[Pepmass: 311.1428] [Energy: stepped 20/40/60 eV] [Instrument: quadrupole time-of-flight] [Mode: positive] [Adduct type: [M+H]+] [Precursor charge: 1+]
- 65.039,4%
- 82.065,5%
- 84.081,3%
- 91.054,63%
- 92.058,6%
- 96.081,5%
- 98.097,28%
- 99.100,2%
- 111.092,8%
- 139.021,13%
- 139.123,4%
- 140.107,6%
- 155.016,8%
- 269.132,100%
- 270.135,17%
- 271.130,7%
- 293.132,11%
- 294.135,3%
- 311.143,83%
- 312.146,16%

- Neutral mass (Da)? 310.1351
- Fragment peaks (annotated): 293.132 C15H21N2O2S+, 269.132 C13H21N2O2S+, 155.016 C7H7O2S+, 140.107 C8H14NO+, 139.021 C7H7OS+, 111.092 C6H11N2+, 98.097 C6H12N+, 91.054 C7H7+
- Assign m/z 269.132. C13H21N2O2S+
- Determine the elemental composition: C15H22N2O3S
- Total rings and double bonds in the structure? 6
- SMILES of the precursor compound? CC(=O)N1CCCC(CNS(=O)(=O)c2ccc(C)cc2)C1
- Annotated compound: N-[(1-acetylpiperidin-3-yl)methyl]-4-methylbenzene-1-sulfonamide
